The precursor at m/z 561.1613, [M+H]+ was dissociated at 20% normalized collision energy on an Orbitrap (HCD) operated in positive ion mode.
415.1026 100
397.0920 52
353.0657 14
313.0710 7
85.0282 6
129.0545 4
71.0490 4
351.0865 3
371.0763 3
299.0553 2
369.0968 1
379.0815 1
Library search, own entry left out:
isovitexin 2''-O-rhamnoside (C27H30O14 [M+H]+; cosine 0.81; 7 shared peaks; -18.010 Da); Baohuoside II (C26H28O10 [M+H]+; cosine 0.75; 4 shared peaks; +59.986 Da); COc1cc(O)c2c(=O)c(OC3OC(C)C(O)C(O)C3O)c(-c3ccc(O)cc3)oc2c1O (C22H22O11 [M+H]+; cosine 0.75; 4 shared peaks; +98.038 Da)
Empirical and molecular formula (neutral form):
C27H28O13
Assign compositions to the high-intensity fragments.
415.1026 C21H19O9+; 397.0920 C21H17O8+; 353.0657 C19H13O7+; 313.0710 C17H13O6+; 85.0282 C4H5O2+
Likely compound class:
Flavonoid glycosides
NP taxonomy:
Shikimates and Phenylpropanoids / Flavonoids
Assigned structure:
CC1OC(c2c(O)cc3oc(-c4ccc(O)cc4)cc(=O)c3c2O)C(OC2OC(C)C(O)C(O)C2O)C(O)C1=O
Proposed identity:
Apimaysin
Taxa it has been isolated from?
Zea mays
